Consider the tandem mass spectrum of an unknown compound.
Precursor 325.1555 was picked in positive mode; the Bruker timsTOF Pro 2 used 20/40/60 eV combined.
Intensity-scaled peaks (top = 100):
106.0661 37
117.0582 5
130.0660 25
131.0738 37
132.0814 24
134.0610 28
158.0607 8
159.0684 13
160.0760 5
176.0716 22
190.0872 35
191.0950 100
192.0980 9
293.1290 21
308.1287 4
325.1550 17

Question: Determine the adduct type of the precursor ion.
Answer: [M+H]+
Question: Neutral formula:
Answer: C19H20N2O3
Question: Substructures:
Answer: ester, amide, methoxy, aniline nitrogen, benzene ring
Question: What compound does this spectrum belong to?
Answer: methyl 1-[(4-carbamoylphenyl)methyl]-1,2,3,4-tetrahydroquinoline-5-carboxylate
Question: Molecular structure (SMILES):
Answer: COC(=O)c1cccc2c1CCCN2Cc1ccc(C(N)=O)cc1
